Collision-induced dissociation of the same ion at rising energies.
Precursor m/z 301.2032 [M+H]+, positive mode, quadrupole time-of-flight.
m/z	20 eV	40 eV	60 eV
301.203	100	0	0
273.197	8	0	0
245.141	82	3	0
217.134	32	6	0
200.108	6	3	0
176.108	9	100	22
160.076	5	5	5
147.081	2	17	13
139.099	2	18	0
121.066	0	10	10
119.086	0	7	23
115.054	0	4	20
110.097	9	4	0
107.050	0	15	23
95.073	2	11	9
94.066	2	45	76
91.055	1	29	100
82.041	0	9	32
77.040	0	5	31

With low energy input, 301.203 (C17H25N4O+) is the prominent product ion; with high energy input, 91.055 (C7H7+) is.
FRAGMENTS: 245.141 C13H17N4O+, 176.108 C11H14NO+, 147.081 C10H11O+, 139.099 C6H11N4+, 121.066 C8H9O+, 119.086 C9H11+, 115.054 C9H7+, 107.050 C7H7O+
FORMULA: C17H24N4O
SMILES: CC1COc2ccccc2CN1Cc1cn(C(C)(C)C)nn1
